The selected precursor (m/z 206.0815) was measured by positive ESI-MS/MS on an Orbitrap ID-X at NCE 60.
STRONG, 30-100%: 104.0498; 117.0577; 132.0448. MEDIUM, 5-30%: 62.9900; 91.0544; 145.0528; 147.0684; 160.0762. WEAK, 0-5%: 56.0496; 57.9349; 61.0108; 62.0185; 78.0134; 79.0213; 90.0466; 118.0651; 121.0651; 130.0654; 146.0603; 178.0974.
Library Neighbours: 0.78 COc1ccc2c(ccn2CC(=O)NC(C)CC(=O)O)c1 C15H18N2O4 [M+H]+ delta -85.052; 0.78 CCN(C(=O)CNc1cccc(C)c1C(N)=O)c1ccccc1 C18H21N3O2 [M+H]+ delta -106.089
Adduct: [M+H]+
Formula: C11H11NO3
Neutral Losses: CH2O2 (formic acid (or H2O + CO)) to 160.0762
Rdbe: 7
Groups: carboxylic acid; methoxy; benzene ring; indole
Smiles: O(C)c1ccc2c(ccn2CC(=O)O)c1
